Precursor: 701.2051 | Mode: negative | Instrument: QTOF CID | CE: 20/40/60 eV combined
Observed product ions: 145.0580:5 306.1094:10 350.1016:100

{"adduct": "[2M-H]-", "formula": "C13H19F2N3O4S", "fragments": "145.0580 C6H7F2N2-", "name": "2-(1-{[4-(difluoromethyl)-1,3-dimethyl-1H-pyrazol-5-yl]sulfonyl}piperidin-3-yl)acetic acid", "smiles": "Cc1nn(C)c(S(=O)(=O)N2CCCC(CC(=O)O)C2)c1C(F)F"}
